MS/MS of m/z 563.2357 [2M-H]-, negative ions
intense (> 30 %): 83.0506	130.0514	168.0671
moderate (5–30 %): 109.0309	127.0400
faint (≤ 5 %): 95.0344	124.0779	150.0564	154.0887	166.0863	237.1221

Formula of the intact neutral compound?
C13H18N2O5
Identify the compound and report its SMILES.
Cc1noc(C)c1C(C)C(=O)N1CCOCC1C(=O)O
Instrument:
Bruker timsTOF Pro 2
CE:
60 eV
CCS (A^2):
226.7
